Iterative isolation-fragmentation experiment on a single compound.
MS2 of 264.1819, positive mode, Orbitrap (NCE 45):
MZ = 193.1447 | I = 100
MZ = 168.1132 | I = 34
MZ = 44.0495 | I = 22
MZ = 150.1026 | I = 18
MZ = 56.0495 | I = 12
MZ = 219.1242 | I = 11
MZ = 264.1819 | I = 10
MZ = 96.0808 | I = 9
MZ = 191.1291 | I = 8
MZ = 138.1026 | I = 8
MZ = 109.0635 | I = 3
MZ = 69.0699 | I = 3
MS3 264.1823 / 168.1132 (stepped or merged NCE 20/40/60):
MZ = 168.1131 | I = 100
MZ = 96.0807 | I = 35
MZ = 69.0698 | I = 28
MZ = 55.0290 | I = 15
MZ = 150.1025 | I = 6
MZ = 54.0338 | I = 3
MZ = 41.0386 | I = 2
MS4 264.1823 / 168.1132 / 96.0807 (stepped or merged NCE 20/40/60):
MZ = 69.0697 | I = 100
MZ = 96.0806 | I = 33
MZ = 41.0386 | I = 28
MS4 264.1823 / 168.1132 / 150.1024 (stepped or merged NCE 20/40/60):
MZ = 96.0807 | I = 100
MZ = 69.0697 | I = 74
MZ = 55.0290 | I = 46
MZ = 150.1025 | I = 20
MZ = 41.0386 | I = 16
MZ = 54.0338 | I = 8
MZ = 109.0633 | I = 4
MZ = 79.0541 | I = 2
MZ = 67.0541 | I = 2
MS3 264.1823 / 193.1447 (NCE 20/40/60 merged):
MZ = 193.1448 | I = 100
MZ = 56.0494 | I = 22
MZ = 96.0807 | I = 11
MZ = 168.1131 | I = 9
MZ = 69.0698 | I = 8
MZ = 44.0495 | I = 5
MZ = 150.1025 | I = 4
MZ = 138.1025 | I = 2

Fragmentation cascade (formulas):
C13H22N5O+, minus C3H5NO gives C10H17N4+
Adduct	[M+H]+
Formula	C13H21N5O
Smiles	CCNC(=O)N1CCn2c(nnc2C2CCCC2)C1
